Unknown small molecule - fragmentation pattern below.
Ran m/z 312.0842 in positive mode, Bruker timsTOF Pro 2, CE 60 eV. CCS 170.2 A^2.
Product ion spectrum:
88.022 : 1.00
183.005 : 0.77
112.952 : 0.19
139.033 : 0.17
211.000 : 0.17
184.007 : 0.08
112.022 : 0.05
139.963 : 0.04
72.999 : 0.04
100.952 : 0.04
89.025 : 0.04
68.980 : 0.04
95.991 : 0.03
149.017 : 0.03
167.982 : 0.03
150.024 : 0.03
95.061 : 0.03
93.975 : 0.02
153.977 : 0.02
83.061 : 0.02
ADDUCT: [M+H]+
NEUTRAL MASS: 311.0762
FRAGMENTS: 211.000 C8H7N2OS2+; 183.005 C7H7N2S2+; 139.963 C5H2NS2+
FORMULA: C13H17N3O2S2
RDBE: 7
SMILES: O=C(NC1CCCOC1)c1cc2sc(N(C)C)nc2s1
